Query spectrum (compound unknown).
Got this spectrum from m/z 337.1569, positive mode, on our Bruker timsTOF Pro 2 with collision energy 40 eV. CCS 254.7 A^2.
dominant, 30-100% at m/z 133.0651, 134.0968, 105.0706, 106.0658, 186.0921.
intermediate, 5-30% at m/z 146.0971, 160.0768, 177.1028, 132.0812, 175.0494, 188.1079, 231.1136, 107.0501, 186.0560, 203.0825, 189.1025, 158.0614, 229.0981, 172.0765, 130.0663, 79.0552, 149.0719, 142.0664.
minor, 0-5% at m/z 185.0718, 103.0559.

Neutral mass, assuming [M+H]+: 337.1569 - 1.0073 = 336.1496 Da.
Tolerance 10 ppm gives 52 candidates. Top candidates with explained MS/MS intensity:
C17H21FN2O4 +3.2 ppm, 100%
C17H24N2O3S -3.4 ppm, 100%
C15H18F2N6O -4.1 ppm, 100%
C13H20N8OS +4.6 ppm, 100%
C20H20N2O3 +6.6 ppm, 100%
Rather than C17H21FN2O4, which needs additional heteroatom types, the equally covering C20H20N2O3 is selected (+6.6 ppm, RDBE 12).
Assigned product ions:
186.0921 C12H12NO+, loss of C8H9NO2
177.1028 C10H13N2O+, loss of C10H8O2
160.0768 C10H10NO+, loss of C10H11NO2
146.0971 C10H12N+, loss of C10H9NO3
134.0968 C9H12N+, loss of C11H9NO3
133.0651 C9H9O+, loss of C11H12N2O2
132.0812 C9H10N+, loss of C11H11NO3
106.0658 C7H8N+, loss of C13H13NO3
105.0706 C8H9+, loss of C12H12N2O3
Substructure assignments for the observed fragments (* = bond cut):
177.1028 *N1CCCc2c(C(N)=O)cccc21
134.0968 *c1cccc2c1CCCN2*
133.0651 *C1COc2ccccc2C1
132.0812 *c1cccc2c1CCCN2*
The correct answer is 1-(3,4-dihydro-2H-1-benzopyran-3-carbonyl)-1,2,3,4-tetrahydroquinoline-5-carboxamide, C20H20N2O3, SMILES NC(=O)c1cccc2c1CCCN2C(=O)C1COc2ccccc2C1.
